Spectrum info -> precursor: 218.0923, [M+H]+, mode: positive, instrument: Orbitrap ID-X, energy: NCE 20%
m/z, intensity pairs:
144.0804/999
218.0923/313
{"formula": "C11H11N3O2", "smiles": "Cc1c(CC(=O)O)nnn1-c1ccccc1", "name": "2-(5-methyl-1-phenyl-1H-1,2,3-triazol-4-yl)acetic acid"}
